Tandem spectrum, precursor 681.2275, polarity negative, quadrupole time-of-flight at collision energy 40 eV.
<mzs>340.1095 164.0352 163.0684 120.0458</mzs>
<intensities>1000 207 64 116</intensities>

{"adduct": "[2M-H]-", "neutral_mass": "341.1176", "formula": "C18H16FN3O3", "rdbe": "12", "smiles": "Fc1cccc2c1nc(CCNC(=O)c1cccc(C(=O)O)c1)n2C"}
